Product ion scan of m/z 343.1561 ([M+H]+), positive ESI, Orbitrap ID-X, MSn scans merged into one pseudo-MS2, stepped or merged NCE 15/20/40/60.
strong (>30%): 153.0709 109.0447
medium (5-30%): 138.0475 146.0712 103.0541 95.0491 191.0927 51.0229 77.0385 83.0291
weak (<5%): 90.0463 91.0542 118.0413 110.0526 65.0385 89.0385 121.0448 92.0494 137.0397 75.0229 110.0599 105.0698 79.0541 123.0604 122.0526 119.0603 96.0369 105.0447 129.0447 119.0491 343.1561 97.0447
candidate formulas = C15H23ClF4N2 (+0.7 ppm), C18H19FN4O2 (-1.1 ppm), C15H28F2O2S2 (-3.1 ppm); 29 CHNOPSFCl formulas within 5 ppm
formula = C18H19FN4O2
precursor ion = C18H20FN4O2+
fragments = 191.0927 C9H11N4O+; 153.0709 C9H10FO+; 146.0712 C8H8N3+; 138.0475 C8H7FO+; 109.0447 C7H6F+; 103.0541 C8H7+; 83.0291 C5H4F+; 77.0385 C6H5+
smiles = COc1ccc(C(C)NC(=O)Cn2nc(C)c3cccnc32)cc1F
